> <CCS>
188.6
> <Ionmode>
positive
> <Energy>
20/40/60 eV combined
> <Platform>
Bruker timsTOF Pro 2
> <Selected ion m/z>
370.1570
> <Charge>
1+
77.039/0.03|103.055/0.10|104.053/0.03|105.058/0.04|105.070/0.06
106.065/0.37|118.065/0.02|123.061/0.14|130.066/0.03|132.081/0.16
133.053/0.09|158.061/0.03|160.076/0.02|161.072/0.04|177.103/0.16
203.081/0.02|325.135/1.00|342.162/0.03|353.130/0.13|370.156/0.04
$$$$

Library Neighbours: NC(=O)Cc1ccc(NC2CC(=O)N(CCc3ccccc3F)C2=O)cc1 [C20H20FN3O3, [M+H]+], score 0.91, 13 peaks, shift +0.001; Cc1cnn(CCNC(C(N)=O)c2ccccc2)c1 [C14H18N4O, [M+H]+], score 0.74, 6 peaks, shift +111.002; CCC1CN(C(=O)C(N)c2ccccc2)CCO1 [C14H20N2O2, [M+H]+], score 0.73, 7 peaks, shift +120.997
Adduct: [M+H]+
Formula: C20H20FN3O3
Diagnostic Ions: 77.039 = phenyl
Groups: amide; imide; aniline nitrogen; benzene ring; aryl fluoride
Smiles: NC(=O)Cc1ccc(NC2CC(=O)N(CCc3ccc(F)cc3)C2=O)cc1
